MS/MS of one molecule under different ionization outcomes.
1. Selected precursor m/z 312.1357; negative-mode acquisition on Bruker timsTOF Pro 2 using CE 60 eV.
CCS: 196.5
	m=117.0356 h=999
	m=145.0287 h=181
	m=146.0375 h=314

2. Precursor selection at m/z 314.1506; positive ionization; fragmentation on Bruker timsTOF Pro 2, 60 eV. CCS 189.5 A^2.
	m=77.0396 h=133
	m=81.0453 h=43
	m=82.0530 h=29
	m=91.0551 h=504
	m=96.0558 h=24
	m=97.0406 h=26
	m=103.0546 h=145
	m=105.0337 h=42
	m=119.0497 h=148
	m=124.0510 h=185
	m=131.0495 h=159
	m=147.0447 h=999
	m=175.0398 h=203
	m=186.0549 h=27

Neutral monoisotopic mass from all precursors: 313.1430 from 312.1357 as [M-H]-; 313.1433 from 314.1506 as [M+H]+.
Candidate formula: C17H19N3O3. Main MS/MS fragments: from the [M+H]+ precursor, 175.0398 C10H7O3+, 147.0447 C9H7O2+, 131.0495 C9H7O+, 124.0510 C5H6N3O+, 91.0551 C7H7+. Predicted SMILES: CCCOc1ccc2c(c1)OCC(C(=O)Nc1cnn(C)c1)=C2. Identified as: N-(1-methyl-1H-pyrazol-4-yl)-7-propoxy-2H-chromene-3-carboxamide.
